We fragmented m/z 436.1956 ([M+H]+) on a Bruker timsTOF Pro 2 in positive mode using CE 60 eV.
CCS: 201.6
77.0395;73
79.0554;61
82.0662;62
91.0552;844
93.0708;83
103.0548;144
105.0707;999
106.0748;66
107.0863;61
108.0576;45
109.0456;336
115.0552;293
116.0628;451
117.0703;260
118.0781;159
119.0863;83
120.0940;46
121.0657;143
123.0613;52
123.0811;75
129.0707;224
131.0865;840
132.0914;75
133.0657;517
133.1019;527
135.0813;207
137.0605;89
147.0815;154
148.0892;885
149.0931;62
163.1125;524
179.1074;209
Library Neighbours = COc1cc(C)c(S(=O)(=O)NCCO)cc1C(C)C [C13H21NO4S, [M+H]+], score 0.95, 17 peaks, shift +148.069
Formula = C23H30FNO4S
Fragments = 123.0613 C8H8F+, 118.0781 C9H10+, 117.0703 C9H9+, 109.0456 C7H6F+, 82.0662 C5H8N+
Diagnostic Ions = 109.0456 = fluorobenzyl
Smiles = COc1cc(C)c(S(=O)(=O)N2CCC(CO)(Cc3ccc(F)cc3)C2)cc1C(C)C
